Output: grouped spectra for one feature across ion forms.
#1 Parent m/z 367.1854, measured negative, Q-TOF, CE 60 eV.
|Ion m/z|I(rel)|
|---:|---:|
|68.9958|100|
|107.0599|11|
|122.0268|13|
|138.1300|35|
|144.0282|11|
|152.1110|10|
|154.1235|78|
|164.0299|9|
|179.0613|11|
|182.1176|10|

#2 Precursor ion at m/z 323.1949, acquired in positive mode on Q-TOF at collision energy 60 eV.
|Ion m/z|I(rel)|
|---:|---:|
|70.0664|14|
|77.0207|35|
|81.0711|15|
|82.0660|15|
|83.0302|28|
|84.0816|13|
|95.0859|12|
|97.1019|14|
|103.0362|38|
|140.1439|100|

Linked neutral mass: 322.1872 from 367.1854 as [M+HCOO]-, 322.1876 from 323.1949 as [M+H]+
Formula	C15H25F3N2O2
Fragments	from the [M+H]+ precursor, 140.1439 C9H18N+, 103.0362 C5H5F2+, 82.0660 C5H8N+, 81.0711 C6H9+, 77.0207 C3H3F2+
Smiles	CC(C)(C)C1CCN(C(=O)NC(C2CC2)C(F)(F)F)CC1O
